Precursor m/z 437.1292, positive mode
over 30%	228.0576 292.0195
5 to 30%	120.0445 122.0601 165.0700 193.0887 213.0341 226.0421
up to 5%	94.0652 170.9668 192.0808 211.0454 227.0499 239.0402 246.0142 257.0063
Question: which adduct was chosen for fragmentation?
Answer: [M+H]+
Question: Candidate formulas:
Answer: C12H21FN10O3S2 (-1.0 ppm), C21H25ClN2O4S (-1.0 ppm), C16H22F2N4O6S (-2.0 ppm), C18H26ClFN2O5S (-3.6 ppm); 132 CHNOPSFCl formulas within 5 ppm
Question: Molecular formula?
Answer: C21H25ClN2O4S
Question: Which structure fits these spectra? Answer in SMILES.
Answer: Clc1ccc2c(c1)S(=O)(=O)N(C)c1ccccc1C2NCCCCCCC(=O)O
Question: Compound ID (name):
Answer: Tianeptine
Question: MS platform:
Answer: Orbitrap ID-X, MSn scans merged into one pseudo-MS2
Question: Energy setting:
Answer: stepped or merged NCE 15/20/40/60
